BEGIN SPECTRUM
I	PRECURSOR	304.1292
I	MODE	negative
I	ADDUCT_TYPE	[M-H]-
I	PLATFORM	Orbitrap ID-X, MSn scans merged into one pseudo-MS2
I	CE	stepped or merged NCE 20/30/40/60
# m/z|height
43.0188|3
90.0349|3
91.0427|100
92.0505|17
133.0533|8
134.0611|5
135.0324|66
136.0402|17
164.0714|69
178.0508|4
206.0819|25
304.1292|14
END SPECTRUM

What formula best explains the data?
C15H19N3O4
Functional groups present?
ester, amide, lactam, secondary amine, benzene ring, piperazine
Annotated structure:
CCOC(=O)c1ccccc1NC(=O)CC1NCCNC1=O
What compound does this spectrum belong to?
Ethyl 2-[[2-(3-oxopiperazin-2-yl)acetyl]amino]benzoate
